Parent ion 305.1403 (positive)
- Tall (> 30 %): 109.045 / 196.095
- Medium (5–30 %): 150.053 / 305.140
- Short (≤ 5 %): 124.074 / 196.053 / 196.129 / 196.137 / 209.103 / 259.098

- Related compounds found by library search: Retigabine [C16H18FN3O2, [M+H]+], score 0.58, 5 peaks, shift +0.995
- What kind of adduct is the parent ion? [M+H]+
- Exact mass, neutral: 304.1336
- Formula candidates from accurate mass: C10H18ClFN8 (+1.1 ppm), C15H17FN4O2 (-1.7 ppm), C10H17F5N4O (+2.5 ppm), C10H20F4N4S (-4.8 ppm); 20 CHNOPSFCl formulas within 5 ppm
- Formula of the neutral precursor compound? C15H17FN4O2
- Assigned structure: CCOC(=O)Nc1ccc(NCc2ccc(F)cc2)nc1N
- So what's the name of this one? Flupirtine
- Which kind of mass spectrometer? Orbitrap ID-X
- Energy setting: NCE 20
